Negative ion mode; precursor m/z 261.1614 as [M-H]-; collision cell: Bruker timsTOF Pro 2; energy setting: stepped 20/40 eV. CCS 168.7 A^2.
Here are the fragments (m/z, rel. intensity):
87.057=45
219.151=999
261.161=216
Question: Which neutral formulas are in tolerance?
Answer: C8H22N8S (-0.5 ppm), C15H22N2O2 (+2.1 ppm), C13H27O3P (-4.2 ppm), C8H19FN8O (+8.0 ppm); 7 CHNOPSFCl formulas within 10 ppm
Question: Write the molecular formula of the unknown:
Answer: C15H22N2O2
Question: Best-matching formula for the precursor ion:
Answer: C15H21N2O2-
Question: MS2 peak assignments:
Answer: 219.151 C13H19N2O-; 87.057 C3H7N2O-
Question: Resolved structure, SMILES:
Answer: C(C)(=O)NC(C)C(=O)NC(C)CCc1ccccc1
Question: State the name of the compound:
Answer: 2-acetamido-N-(4-phenylbutan-2-yl)propanamide
